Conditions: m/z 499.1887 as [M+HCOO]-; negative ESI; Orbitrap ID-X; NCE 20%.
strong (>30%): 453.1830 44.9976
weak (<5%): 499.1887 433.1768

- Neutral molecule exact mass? 454.1922
- Formula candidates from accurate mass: C26H23FN6O (-2.7 ppm), C24H32ClFO5 (-3.8 ppm), C15H34ClF3N6S2 (-4.8 ppm); 104 CHNOPSFCl formulas within 5 ppm
- So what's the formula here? C24H32ClFO5
- Which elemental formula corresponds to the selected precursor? C25H33ClFO7-
- Can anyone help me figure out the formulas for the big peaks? 453.1830 C24H31ClFO5-
- Molecule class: Lipids and lipid-like molecules > Steroids and steroid derivatives > Pregnane steroids
- Can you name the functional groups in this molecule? ketone; alcohol; steroid-type tetracycle
- What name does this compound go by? halcinonide
- Translate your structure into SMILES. CC1(C)OC2CC3C4CCC5=CC(=O)CCC5(C)C4(F)C(O)CC3(C)C2(C(=O)CCl)O1
